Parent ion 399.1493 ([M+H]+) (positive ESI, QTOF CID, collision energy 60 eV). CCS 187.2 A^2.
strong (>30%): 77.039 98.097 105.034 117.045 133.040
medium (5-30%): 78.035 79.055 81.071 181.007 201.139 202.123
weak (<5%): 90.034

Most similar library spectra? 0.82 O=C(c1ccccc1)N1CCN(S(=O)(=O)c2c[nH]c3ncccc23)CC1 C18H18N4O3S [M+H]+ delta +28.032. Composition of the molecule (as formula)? C20H22N4O3S. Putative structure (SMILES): O=C(NCC1CCCCN1S(=O)(=O)c1c[nH]c2ncccc12)c1ccccc1. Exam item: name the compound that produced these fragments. N-[(1-{1H-pyrrolo[2,3-b]pyridine-3-sulfonyl}piperidin-2-yl)methyl]benzamide.
